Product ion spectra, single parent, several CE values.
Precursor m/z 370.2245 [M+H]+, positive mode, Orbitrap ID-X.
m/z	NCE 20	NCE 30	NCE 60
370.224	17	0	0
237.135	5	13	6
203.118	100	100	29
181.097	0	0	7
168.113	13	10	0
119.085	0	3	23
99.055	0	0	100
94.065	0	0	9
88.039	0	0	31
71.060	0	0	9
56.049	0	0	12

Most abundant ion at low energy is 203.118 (C12H15N2O+); at high energy it is 99.055 (C4H7N2O+).
Q: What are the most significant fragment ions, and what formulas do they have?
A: 237.135 C11H17N4O2+; 203.118 C12H15N2O+; 168.113 C8H14N3O+; 119.085 C9H11+; 99.055 C4H7N2O+; 56.049 C3H6N+
Q: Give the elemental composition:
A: C20H27N5O2
Q: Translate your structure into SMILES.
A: C(CN1CCc2ccccc2C1)NC(=O)N1CCCC(c2nc(C)no2)C1
